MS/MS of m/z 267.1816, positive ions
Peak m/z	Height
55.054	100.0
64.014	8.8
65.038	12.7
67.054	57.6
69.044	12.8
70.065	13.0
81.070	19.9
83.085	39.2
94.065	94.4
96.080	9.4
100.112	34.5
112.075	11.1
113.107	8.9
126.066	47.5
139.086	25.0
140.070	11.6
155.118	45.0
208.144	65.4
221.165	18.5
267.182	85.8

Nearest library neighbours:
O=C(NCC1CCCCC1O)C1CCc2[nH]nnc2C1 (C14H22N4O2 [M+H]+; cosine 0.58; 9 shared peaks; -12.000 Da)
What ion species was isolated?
[M+H]+
Formula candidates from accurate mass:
C13H22N4O2 (+0.2 ppm), C8H23ClN8 (+3.4 ppm), C10H23FN4O3 (-4.1 ppm)
Neutral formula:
C13H22N4O2
Give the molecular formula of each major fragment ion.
100.112 C6H14N+, 94.065 C6H8N+, 83.085 C6H11+, 67.054 C5H7+, 55.054 C4H7+
Detected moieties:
amide, alcohol
Candidate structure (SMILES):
CC(C)CC(O)CNC(=O)Cn1cc(C2CC2)nn1
MS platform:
Orbitrap ID-X
Collision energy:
NCE 20/30/60 merged
